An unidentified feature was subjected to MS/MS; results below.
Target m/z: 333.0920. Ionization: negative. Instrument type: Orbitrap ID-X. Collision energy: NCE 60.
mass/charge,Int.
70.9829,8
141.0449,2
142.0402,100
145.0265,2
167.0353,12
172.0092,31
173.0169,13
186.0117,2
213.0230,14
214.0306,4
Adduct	[M-H]-
Formula	C17H14N6S
Groups	aniline nitrogen, benzene ring, thiazole
Smiles	c1ccc(CNc2nc(-c3cccc(-n4cnnn4)c3)cs2)cc1
